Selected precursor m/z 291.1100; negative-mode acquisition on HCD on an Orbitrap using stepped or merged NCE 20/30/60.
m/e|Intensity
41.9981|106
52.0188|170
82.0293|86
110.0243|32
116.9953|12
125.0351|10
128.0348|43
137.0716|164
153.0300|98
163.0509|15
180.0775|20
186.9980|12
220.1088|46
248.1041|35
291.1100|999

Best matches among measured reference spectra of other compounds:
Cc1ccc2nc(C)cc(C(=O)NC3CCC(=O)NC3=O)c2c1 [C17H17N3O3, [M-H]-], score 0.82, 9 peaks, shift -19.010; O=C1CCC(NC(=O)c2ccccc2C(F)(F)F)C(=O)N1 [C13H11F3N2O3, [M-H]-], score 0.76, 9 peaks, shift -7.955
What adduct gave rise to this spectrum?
[M-H]-
Monoisotopic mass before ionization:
292.1172
Possible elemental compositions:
C13H16N4O4 (+0.4 ppm), C8H19F3N4O2S (-2.8 ppm), C15H23Cl2F (+4.1 ppm), C8H16F4N4O3 (+4.9 ppm), C12H20O8 (+5.0 ppm); 14 CHNOPSFCl formulas within 5 ppm
Composition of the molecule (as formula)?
C13H16N4O4
Interpreted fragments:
137.0716 C7H9N2O-, 52.0188 C3H2N-, 41.9981 CNO-
Substructures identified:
amide; imide
Compound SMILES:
n1(CCC)nc(C(=O)NC2CCC(=O)NC2=O)ccc1=O
